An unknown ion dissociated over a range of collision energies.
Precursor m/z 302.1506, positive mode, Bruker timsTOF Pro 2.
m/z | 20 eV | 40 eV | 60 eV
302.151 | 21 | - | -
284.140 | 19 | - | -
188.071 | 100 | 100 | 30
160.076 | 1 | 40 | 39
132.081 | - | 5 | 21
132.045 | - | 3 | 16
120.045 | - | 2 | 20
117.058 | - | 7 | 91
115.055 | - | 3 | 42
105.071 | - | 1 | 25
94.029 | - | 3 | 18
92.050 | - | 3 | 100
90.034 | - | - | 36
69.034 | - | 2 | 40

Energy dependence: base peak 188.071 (C11H10NO2+) at low CE -> 92.050 (C6H6N+) at high CE.
Precursor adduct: [M+H]+. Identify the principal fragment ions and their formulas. 284.140 C16H18N3O2+, 188.071 C11H10NO2+, 160.076 C10H10NO+, 132.081 C9H10N+, 132.045 C8H6NO+, 120.045 C7H6NO+, 117.058 C8H7N+, 94.029 C5H4NO+. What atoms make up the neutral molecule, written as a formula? C16H19N3O3. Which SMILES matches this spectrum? O=C(NC1CCCNC1=O)c1cccc(NC(=O)C2CC2)c1. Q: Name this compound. 3-cyclopropaneamido-N-(2-oxopiperidin-3-yl)benzamide.
